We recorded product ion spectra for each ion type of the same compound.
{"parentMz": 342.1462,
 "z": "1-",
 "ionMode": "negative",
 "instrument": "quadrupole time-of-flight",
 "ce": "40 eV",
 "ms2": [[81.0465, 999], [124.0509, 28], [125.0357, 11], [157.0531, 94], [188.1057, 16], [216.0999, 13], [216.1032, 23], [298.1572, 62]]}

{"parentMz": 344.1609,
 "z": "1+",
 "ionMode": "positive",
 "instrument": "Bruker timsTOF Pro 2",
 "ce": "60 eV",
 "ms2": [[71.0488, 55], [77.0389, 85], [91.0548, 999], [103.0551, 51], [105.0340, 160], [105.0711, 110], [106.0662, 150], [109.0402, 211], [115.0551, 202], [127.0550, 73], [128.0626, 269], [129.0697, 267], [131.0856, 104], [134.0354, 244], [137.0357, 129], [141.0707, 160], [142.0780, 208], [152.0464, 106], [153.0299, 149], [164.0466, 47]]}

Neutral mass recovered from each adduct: 343.1535 from 342.1462 as [M-H]-; 343.1536 from 344.1609 as [M+H]+.
- Based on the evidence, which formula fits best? C18H21N3O4
- What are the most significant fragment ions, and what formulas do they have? from the [M-H]- precursor, 298.1572 C17H20N3O2-; 157.0531 C10H7NO-; 81.0465 C4H5N2-
- SMILES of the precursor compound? Cn1ncc(C(=O)O)c1C(=O)NCC1(c2ccccc2)CCCCO1
